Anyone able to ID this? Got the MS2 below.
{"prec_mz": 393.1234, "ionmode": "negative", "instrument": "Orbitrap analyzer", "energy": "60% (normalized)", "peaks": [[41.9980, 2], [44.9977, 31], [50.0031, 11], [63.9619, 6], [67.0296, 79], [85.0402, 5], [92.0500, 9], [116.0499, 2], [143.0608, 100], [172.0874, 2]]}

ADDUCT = [M+HCOO]-
NEUTRAL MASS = 348.1256
PRECURSOR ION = C17H21N4O5S-
FRAGMENTS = 92.0500 C6H6N-; 85.0402 C3H5N2O-; 67.0296 C3H3N2-; 63.9619 O2S-; 50.0031 C3N-
FORMULA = C16H20N4O3S
RDBE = 9
GROUPS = urea, benzene ring, imidazole
SMILES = CN(C(=O)NCc1ccccc1-n1ccnc1)C1CCS(=O)(=O)C1
